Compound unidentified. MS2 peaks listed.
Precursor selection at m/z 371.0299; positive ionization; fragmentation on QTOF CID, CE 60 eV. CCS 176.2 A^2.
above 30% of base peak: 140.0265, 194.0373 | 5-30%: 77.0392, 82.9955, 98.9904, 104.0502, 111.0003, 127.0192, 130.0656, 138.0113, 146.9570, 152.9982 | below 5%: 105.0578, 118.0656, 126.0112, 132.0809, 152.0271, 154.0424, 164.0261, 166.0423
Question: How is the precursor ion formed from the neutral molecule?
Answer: [M+H]+
Question: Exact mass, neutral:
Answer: 370.0213
Question: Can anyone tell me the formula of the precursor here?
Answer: C15H16ClN2O3S2+
Question: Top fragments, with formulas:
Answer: 194.0373 C10H9ClNO+, 140.0265 C7H7ClN+, 77.0392 C6H5+
Question: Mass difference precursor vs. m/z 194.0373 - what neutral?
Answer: C5H7NO2S2
Question: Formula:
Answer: C15H15ClN2O3S2
Question: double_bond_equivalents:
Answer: 9
Question: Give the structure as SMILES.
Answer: CN(C1CCN(c2ccccc2Cl)C1=O)S(=O)(=O)c1cccs1
